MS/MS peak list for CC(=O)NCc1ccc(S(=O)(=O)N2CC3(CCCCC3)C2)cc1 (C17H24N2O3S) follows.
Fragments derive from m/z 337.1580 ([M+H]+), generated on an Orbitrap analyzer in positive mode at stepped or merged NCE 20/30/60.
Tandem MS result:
67.054 = 0.25; 79.054 = 0.37; 81.070 = 0.07; 89.038 = 0.32; 94.065 = 0.09; 95.049 = 0.13; 106.065 = 1.00; 109.101 = 0.25; 118.065 = 0.19; 122.060 = 0.28; 148.076 = 0.61; 164.071 = 0.46; 214.159 = 0.19; 230.048 = 0.97; 241.064 = 0.52; 337.158 = 0.50
